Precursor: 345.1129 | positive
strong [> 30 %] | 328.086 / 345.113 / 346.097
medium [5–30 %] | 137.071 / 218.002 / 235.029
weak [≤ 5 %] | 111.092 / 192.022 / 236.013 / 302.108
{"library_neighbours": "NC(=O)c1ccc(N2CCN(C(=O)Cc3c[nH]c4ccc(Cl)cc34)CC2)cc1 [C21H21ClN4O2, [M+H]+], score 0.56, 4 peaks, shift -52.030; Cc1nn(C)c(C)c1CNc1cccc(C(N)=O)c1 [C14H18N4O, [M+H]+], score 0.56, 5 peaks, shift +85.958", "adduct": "[M+H]+", "formula": "C15H16N6O2S", "fragments": "328.086 C15H14N5O2S+; 235.029 C9H7N4O2S+; 218.002 C9H4N3O2S+; 137.071 C7H9N2O+; 111.092 C6H11N2+", "neutral_losses": "H3N (ammonia) to 328.086", "groups": "amide; pyrazole; thiazole", "smiles": "CCn1nc(C)cc1C(=O)Nc1nc(-c2c[nH]c(C(N)=O)c2)cs1", "instrument": "Orbitrap ID-X", "collision_energy": "20% (normalized)"}
